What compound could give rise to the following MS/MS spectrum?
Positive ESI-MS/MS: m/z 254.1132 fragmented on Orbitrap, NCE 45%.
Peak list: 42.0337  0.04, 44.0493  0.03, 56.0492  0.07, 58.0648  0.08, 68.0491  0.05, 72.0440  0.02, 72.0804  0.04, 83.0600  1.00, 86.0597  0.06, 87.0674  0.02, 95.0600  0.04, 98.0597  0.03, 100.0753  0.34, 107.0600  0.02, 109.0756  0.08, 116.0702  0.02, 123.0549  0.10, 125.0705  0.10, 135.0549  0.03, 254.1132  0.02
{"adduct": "[M+H]+", "formula": "C11H15N3O4", "smiles": "CCN1C(=O)COC(C(=O)O)C1c1ccnn1C"}
